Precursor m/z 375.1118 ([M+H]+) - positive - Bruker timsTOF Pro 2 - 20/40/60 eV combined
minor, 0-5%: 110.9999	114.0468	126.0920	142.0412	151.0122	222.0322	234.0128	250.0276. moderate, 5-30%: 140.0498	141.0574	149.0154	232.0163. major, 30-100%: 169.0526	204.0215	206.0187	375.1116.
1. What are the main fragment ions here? 232.0163 C12H7ClNO2+; 204.0215 C11H7ClNO+; 141.0574 C10H7N+; 140.0498 C10H6N+; 126.0920 C7H12NO+; 110.9999 C6H4Cl+
2. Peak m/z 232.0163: C12H7ClNO2+
3. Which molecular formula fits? C19H19ClN2O4
4. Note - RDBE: 11
5. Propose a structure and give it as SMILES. O=C(c1cc(Oc2ccccc2Cl)ccn1)N(C1CC1)C1COCC1O
